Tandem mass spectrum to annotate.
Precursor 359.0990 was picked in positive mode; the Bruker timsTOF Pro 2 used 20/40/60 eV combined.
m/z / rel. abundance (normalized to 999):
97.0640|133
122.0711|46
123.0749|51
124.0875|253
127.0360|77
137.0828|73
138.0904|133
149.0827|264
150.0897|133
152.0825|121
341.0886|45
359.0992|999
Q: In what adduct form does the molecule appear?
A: [M+H]+
Q: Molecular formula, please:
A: C14H16F2N4O3S
Q: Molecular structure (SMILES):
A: N(C1CCOC1c1nc(C)n[nH]1)S(=O)(=O)c1cc(F)c(C)cc1F
